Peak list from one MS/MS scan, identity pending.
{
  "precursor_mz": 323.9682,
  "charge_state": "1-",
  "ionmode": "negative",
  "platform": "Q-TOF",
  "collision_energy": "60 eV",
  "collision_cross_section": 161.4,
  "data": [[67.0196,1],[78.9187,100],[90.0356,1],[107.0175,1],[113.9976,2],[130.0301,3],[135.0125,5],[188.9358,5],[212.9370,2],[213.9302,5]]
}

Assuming [M-H]-, what neutral mass results? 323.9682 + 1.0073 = 324.9755 Da.
Allowing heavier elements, C13H9BrFNO3 fits at +1.5 ppm (RDBE 9).
My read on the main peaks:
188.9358 C6H3BrFO-, loss of C7H5NO2
130.0301 C8H4NO-, loss of C5H4BrFO2
78.9187 Br-, loss of C13H8FNO3; bromide
These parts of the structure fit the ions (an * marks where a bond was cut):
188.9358 *Oc1cc(F)c(Br)cc1*
The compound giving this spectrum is N-(5-bromo-6-fluoro-2,3-dihydro-1-benzofuran-3-yl)furan-3-carboxamide, C13H9BrFNO3, SMILES C1Oc2cc(F)c(Br)cc2C1NC(=O)c1ccoc1.
